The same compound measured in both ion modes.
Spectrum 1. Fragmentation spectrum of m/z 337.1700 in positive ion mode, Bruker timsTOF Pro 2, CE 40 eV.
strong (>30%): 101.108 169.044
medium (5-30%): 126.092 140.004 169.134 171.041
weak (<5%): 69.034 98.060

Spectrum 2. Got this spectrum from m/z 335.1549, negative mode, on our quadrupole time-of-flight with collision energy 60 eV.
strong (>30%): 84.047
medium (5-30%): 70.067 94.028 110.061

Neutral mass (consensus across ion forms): 336.1627 from 337.1700 as [M+H]+; 336.1622 from 335.1549 as [M-H]-
formula	C16H24N4O2S
fragments	from the [M-H]- precursor, 110.061 C6H8NO-; 94.028 C5H4NO-; 84.047 C4H6NO-; 70.067 C4H8N-
smiles	CCCc1csc(NC(=O)N2CCCN(C(=O)C3CC3)CC2)n1
